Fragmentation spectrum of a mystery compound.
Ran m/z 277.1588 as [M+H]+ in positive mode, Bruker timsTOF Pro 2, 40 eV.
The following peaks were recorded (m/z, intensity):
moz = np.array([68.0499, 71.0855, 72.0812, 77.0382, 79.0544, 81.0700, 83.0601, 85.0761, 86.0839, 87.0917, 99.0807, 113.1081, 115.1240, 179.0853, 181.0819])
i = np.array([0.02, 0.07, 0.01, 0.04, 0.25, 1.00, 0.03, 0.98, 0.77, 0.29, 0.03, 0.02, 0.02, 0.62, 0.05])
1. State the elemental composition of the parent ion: C12H25N2O3S+
2. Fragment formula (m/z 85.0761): C4H9N2+
3. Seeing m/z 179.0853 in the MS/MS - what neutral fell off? C6H10O
4. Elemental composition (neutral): C12H24N2O3S
5. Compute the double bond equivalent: 2
6. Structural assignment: C1CN(S(=O)(=O)CC)CCN1C(=O)CCC(C)C
